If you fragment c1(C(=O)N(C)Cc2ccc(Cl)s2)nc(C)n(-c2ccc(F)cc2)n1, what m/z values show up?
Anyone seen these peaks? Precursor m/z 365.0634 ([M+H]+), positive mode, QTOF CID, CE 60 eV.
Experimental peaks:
78.9406:6 86.9996:10 94.9951:6[C5H3S+] 96.0027:4 130.9721:100[C5H4ClS+] 135.0356:4
CCS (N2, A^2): 182.3
